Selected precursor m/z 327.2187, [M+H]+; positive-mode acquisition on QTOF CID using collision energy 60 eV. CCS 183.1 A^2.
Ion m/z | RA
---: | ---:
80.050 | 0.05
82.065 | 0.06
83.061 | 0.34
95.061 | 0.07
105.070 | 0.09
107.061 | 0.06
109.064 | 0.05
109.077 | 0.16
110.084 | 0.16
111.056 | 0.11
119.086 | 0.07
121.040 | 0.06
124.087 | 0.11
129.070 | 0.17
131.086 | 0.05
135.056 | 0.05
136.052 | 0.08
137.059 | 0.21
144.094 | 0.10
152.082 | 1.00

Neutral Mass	326.2107
Candidate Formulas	C11H28ClFN8 (+1.5 ppm), C19H26N4O (+2.3 ppm), C13H31ClN4O3 (+9.1 ppm); 20 CHNOPSFCl formulas within 10 ppm
Formula	C19H26N4O
Fragments	152.082 C7H10N3O+, 137.059 C6H7N3O+, 129.070 C10H9+, 109.077 C6H9N2+, 83.061 C4H7N2+
Smiles	c1cc(C)c(C2CCCN2C(=O)Nc2c(C)nn(C)c2C)cc1C
